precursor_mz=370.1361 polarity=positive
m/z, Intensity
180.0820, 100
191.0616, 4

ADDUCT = [M+H]+
CANDIDATE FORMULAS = C20H17F2N3O2 (-0.2 ppm), C14H22ClF6NO (-1.6 ppm), C15H18ClF2N7 (+2.2 ppm), C15H17F6N3O (+3.4 ppm), C12H24FN5O3S2 (-4.4 ppm); 47 CHNOPSFCl formulas within 5 ppm
FORMULA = C20H17F2N3O2
PRECURSOR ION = C20H18F2N3O2+
FRAGMENTS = 191.0616 C10H8FN2O+; 180.0820 C10H11FNO+
SMILES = O=C(Cc1ccc(F)cc1)NCCOc1ccc(-c2ccc(F)cc2)nn1
INSTRUMENT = Orbitrap ID-X
COLLISION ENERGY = NCE 15
